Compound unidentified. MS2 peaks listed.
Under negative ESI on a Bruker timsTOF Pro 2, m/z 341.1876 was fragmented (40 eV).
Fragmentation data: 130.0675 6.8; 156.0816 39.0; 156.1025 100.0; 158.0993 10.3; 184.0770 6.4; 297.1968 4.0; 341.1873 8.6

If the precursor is [M-H]-, then M = 341.1876 + 1.0073 = 342.1949 Da.
Mass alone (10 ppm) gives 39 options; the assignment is C20H26N2O3, error +1.6 ppm, RDBE 9.
Assign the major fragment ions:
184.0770 C12H10NO-, loss of C8H15NO2
158.0993 C11H12N-, loss of C9H13NO3
156.1025 C8H14NO2-, loss of C12H11NO
156.0816 C11H10N-, loss of C9H15NO3
130.0675 C9H8N-, loss of C11H17NO3
Formula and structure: C20H26N2O3; OC(=O)CCC1CCCN(C(=O)CCc2cn(C)c3ccccc23)C1
Stereo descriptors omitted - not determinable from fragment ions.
